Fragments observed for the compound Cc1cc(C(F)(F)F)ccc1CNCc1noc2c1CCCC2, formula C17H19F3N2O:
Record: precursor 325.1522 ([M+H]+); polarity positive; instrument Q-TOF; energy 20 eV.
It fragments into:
138.0922[36] C8H12NO+
151.0872[3] C8H11N2O+
173.0582[83] C9H8F3+
188.0690[4] C9H9F3N+
202.0846[6] C10H11F3N+
308.1268[9] C17H17F3NO+
325.1533[100] C17H20F3N2O+
Ion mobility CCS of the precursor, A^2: 179.4
